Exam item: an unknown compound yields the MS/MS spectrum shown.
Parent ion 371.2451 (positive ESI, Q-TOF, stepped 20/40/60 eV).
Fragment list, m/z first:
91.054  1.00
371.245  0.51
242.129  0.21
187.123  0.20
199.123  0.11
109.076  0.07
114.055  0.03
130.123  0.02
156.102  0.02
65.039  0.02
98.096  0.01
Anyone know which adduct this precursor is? [M+H]+. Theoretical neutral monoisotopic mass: 370.2369. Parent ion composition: C21H31N4O2+. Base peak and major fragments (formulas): 242.129 C14H16N3O+; 187.123 C12H15N2+; 91.054 C7H7+. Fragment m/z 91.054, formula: C7H7+. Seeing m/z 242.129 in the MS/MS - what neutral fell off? C7H15NO. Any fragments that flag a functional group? 91.054 = benzyl/tropylium. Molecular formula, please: C21H30N4O2. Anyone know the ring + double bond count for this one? 9. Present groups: methoxy, urea, benzene ring, piperidine, pyrazole. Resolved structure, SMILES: COC1CCN(C(=O)NCc2c(C)nn(Cc3ccccc3)c2C)C(C)C1.
